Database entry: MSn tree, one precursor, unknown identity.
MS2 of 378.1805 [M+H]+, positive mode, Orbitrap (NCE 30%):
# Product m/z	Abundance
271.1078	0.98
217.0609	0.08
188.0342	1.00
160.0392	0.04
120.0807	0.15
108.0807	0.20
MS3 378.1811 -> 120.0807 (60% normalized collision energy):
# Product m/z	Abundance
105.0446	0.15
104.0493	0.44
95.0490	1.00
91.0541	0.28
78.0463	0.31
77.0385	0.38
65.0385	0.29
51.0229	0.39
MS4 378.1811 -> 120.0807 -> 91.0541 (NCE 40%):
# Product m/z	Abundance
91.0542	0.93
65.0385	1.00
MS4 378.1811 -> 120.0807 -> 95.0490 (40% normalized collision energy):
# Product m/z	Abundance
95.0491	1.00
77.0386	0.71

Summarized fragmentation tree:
C22H24N3O3+ -(C14H14N2O3)-> C8H10N+ -(CH3N)-> C7H7+
{"formula": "C22H23N3O3", "smiles": "CN1C(=O)c2ccc(C(=O)N3CCC(N(C)c4ccccc4)CC3)cc2C1=O"}
